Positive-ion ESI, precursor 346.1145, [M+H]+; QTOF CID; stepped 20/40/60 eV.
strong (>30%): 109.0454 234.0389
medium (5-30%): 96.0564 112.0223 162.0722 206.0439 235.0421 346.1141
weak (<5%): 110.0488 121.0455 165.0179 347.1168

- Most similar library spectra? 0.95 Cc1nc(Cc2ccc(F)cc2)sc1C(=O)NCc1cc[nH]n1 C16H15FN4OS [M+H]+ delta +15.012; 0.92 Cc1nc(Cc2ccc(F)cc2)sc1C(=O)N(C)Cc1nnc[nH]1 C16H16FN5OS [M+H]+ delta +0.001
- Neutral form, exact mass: 345.1060
- Identify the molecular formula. C16H16FN5OS
- Major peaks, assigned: 234.0389 C12H9FNOS+, 206.0439 C11H9FNS+, 109.0454 C7H6F+
- Exam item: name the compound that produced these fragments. 2-[(4-fluorophenyl)methyl]-4-methyl-N-[(1-methyl-1H-1,2,4-triazol-3-yl)methyl]-1,3-thiazole-5-carboxamide
- Candidate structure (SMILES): c1cc(Cc2nc(C)c(C(=O)NCc3ncn(C)n3)s2)ccc1F
